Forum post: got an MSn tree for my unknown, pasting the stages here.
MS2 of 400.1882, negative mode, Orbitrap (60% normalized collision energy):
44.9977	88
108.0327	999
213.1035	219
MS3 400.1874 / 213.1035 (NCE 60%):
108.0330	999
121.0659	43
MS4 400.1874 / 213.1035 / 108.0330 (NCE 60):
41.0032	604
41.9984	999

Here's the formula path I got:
C21H26N3O5-, minus C8H13NO4 gives C13H13N2O-, minus C8H9 gives C5H4N2O-
1. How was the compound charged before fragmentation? [M+HCOO]-
2. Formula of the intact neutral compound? C20H25N3O3
3. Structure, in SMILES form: Cc1cccc(Oc2ccc(NC(=O)NC3(C)CCOCC3)cn2)c1C
